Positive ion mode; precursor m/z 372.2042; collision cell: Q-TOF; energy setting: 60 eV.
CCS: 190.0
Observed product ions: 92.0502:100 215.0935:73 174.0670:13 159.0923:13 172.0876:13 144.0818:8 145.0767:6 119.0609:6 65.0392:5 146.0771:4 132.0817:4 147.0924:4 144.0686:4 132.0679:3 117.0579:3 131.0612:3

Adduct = [M+H]+
Neutral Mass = 371.1957
Fragments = 215.0935 C11H11N4O+; 172.0876 C10H10N3+; 92.0502 C6H6N+
Formula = C19H25N5O3
Smiles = Cc1ccnc(-n2nc(C)cc2NC(=O)N2CCOC3(CCCOC3)C2)c1
